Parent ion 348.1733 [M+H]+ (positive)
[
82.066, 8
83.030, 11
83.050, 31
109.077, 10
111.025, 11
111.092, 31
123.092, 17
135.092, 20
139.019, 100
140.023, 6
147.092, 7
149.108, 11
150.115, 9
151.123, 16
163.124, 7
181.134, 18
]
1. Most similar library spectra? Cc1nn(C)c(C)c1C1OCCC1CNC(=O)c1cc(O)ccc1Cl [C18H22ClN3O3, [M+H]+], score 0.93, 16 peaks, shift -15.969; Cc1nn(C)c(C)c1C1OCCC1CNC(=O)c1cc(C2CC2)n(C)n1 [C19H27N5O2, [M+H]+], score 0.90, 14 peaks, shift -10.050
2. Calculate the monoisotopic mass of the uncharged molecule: 347.1645
3. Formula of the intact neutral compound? C18H22FN3O3
4. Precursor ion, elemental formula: C18H23FN3O3+
5. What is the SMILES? Cc1nn(C)c(C)c1C1OCCC1CNC(=O)c1ccc(F)cc1O
6. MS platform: Bruker timsTOF Pro 2
7. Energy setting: 60 eV
